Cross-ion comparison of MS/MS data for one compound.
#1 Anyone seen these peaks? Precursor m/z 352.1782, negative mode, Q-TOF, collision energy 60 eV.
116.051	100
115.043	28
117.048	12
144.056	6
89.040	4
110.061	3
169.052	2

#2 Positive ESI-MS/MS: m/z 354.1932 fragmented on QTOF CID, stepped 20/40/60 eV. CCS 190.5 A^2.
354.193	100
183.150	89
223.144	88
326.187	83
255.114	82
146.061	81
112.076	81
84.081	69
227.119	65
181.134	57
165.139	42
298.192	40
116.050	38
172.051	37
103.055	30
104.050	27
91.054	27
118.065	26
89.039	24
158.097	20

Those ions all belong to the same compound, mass 353.1855 from 352.1782 as [M-H]-, 353.1859 from 354.1932 as [M+H]+.
- Assigned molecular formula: C19H23N5O2
- Assign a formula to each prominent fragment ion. from the [M-H]- precursor, 144.056 C8H6N3-; 110.061 C6H8NO-
- Compound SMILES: n1nc(C(=O)N2CCCC(C(=O)NCC3CC3)C2)c(-c2ccccc2)[nH]1
